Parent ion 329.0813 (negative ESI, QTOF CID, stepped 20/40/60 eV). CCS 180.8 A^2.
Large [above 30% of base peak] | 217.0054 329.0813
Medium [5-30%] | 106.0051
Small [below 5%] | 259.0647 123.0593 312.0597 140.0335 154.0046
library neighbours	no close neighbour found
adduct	[M-H]-
candidate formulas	C9H14F4N6OS (-0.1 ppm), C16H15ClN4O2 (+0.7 ppm), C12H21F2O4PS (+5.9 ppm), C12H11ClN10 (+8.8 ppm); 82 CHNOPSFCl formulas within 10 ppm
formula	C16H15ClN4O2
smiles	NC(=O)C1CCN(c2oc(-c3ccc(Cl)cc3)nc2C#N)CC1
